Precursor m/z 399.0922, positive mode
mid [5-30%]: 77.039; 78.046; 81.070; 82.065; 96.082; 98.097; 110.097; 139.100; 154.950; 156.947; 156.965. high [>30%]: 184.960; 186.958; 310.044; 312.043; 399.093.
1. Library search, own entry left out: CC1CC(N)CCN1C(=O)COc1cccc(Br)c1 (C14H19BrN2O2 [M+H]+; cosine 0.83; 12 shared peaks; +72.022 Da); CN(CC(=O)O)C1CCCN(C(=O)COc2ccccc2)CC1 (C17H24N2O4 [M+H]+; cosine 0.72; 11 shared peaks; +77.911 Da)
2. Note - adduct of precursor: [M+H]+
3. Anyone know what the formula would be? C17H23BrN2O4
4. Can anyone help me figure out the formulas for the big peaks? 310.044 C14H17BrNO2+, 184.960 C7H6BrO+, 154.950 C6H4Br+, 110.097 C7H12N+, 98.097 C6H12N+, 96.082 C6H10N+, 82.065 C5H8N+, 81.070 C6H9+
5. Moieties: carboxylic acid; amide; tertiary amine; benzene ring; aryl bromide
6. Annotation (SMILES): C(=O)(COc1cccc(Br)c1)N1CCCC(N(C)CC(=O)O)CC1
7. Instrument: Bruker timsTOF Pro 2
8. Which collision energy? 20/40/60 eV combined
9. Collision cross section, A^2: 176.2
